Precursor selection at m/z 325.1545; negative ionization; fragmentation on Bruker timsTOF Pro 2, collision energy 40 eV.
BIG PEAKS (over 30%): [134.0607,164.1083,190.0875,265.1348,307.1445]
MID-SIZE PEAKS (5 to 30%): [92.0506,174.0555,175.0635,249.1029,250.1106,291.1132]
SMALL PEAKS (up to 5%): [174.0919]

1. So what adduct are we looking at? [M-H]-
2. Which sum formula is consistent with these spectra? C19H22N2O3
3. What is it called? N-(5-tert-butyl-2-hydroxyphenyl)-4-acetamidobenzamide
4. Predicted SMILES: CC(=O)Nc1ccc(C(=O)Nc2cc(C(C)(C)C)ccc2O)cc1
